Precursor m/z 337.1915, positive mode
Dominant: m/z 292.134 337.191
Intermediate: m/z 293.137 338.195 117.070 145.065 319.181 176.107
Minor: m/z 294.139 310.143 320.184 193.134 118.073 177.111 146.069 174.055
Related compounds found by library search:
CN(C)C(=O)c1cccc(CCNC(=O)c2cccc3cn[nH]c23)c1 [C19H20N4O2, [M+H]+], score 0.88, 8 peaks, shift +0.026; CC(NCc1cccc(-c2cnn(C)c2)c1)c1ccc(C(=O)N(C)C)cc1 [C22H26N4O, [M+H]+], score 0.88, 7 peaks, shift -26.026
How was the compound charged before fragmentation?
[M+H]+
Which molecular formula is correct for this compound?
C21H24N2O2
Annotate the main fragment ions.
292.134 C19H18NO2+, 145.065 C10H9O+, 117.070 C9H9+
Proposed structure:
CN(C)C(=O)c1cccc(CCNC(=O)C2(c3ccccc3)CC2)c1
Which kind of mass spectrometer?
Bruker timsTOF Pro 2
Collision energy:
20 eV
CCS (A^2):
178.8
